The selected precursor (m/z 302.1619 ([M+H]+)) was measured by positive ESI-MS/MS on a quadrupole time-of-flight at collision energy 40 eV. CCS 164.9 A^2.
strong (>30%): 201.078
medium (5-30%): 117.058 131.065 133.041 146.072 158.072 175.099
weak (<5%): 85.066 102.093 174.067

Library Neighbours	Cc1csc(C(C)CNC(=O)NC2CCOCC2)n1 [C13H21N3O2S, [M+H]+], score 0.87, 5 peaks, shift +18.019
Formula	C15H19N5O2
Fragments	201.078 C10H9N4O+; 175.099 C9H11N4+; 158.072 C9H8N3+; 146.072 C8H8N3+; 133.041 C7H5N2O+; 85.066 C5H9O+
Smiles	O=C(NCc1ccnc(-n2cccn2)c1)NCC1CCOC1
Name	3-[(oxolan-3-yl)methyl]-1-{[2-(1H-pyrazol-1-yl)pyridin-4-yl]methyl}urea
